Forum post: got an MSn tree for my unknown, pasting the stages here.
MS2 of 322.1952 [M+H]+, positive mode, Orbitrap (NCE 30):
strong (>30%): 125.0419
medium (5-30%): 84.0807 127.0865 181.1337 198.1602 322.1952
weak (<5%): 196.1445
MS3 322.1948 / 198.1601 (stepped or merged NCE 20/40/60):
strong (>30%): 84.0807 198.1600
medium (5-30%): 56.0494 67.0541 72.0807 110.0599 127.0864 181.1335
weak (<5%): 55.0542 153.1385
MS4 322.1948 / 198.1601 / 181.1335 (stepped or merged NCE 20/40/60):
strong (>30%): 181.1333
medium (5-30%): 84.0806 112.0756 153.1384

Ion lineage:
C17H28N3OS+, minus C7H8S gives C10H20N3O+, minus H3N gives C10H17N2O+
Identify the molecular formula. C17H27N3OS. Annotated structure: CCc1ccc(CNC(=O)N2CCCC(N3CCCC3)C2)s1.
